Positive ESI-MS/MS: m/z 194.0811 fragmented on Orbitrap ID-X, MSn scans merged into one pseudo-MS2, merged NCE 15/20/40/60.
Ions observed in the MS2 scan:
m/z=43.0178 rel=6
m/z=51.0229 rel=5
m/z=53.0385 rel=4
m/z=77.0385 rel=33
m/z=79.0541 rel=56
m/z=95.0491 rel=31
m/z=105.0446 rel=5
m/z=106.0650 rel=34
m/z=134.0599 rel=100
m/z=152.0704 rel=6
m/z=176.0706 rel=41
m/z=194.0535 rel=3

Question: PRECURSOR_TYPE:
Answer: [M+H]+
Question: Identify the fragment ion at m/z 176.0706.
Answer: C10H10NO2+
Question: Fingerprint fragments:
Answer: 77.0385 = phenyl
Question: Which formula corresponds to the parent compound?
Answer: C10H11NO3
Question: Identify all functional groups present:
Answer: carboxylic acid, amide, benzene ring
Question: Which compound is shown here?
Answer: 2-Acetamido-3-methylbenzoic acid
Question: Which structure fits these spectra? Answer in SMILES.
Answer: CC(=O)Nc1c(C)cccc1C(=O)O
